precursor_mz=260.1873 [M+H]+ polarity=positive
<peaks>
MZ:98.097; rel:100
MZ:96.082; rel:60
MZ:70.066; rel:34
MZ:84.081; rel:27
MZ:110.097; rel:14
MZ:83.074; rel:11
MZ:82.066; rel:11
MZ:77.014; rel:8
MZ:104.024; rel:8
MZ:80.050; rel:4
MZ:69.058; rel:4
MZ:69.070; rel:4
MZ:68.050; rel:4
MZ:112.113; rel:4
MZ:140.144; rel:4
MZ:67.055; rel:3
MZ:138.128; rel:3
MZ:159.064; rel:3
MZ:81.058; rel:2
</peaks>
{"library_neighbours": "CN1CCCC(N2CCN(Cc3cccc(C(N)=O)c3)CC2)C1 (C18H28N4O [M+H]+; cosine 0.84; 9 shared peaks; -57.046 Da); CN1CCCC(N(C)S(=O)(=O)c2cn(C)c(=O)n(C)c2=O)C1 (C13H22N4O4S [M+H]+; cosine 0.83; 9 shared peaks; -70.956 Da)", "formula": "C14H21N5", "fragments": "98.097 C6H12N+, 96.082 C6H10N+, 70.066 C4H8N+", "diagnostic_ions": "84.081 = tetrahydropyridinium (piperidine type)", "groups": "tertiary amine, nitrile, piperidine", "name": "5-[(1-butylpiperidin-4-yl)amino]pyrazine-2-carbonitrile", "smiles": "CCCCN1CCC(Nc2cnc(C#N)cn2)CC1", "instrument": "Bruker timsTOF Pro 2", "collision_energy": "60 eV", "ccs": "169.2"}
